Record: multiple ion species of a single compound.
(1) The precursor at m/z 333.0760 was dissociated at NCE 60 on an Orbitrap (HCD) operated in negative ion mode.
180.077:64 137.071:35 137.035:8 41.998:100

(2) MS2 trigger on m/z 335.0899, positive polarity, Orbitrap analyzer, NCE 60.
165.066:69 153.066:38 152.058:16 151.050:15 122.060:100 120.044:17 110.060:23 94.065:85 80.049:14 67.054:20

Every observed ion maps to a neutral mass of 334.0833 from 333.0760 as [M-H]-; 334.0826 from 335.0899 as [M+H]+.
Question: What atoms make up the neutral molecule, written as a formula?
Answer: C15H15ClN4O3
Question: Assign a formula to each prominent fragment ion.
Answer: from the [M-H]- precursor, 180.077 C8H10N3O2-, 137.071 C7H9N2O-, 137.035 C6H5N2O2-, 41.998 CNO-
Question: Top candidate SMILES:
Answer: O=C(Nc1ccccc1Cl)N1CCC(c2cc(=O)[nH]c(=O)[nH]2)C1
Question: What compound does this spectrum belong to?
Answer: N-(2-chlorophenyl)-3-(2,6-dioxo-1,2,3,6-tetrahydropyrimidin-4-yl)pyrrolidine-1-carboxamide
